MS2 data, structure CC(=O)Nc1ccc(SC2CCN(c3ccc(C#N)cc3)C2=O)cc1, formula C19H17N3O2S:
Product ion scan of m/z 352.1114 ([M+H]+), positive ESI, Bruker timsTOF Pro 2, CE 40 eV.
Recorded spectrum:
              m/z интенсивность [%]         отнесение
         185.0716               100         C11H9N2O+
         131.0610                30           C8H7N2+
         125.0307                29           C6H7NS+
         152.0532                16          C8H10NS+
          93.0581                12            C6H7N+
         157.0765                10          C10H9N2+
         192.0490                10        C10H10NOS+
         144.0327                 9          C8H4N2O+
         164.0170                 8          C8H6NOS+
         118.0532                 6           C7H6N2+
         247.0338                 5         C15H7N2S+
         124.0230                 4           C6H6NS+
         167.0416                 4          C8H9NOS+
         129.0452                 4           C8H5N2+
         194.0646                 4        C10H12NOS+
         136.0219                 4           C7H6NS+
         142.0551                 3
         334.1022                 3       C19H16N3OS+
         275.0662                 3        C17H11N2S+
         149.0298                 2           C8H7NS+
